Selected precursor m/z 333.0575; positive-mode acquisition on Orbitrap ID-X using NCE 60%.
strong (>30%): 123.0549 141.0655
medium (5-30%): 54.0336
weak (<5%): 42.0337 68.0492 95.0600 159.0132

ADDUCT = [M+H]+
CANDIDATE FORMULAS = C7H15Cl2FN8S (+0.2 ppm), C10H16ClF2N2O4P (-0.6 ppm), C15H13ClN4OS (+1.1 ppm), C11H16Cl2F2N2O3 (-1.1 ppm); 48 CHNOPSFCl formulas within 5 ppm
FORMULA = C15H13ClN4OS
PRECURSOR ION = C15H14ClN4OS+
FRAGMENTS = 123.0549 C6H7N2O+
SMILES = Cc1cn(C)nc1C(=O)Nc1nc(-c2ccc(Cl)cc2)cs1
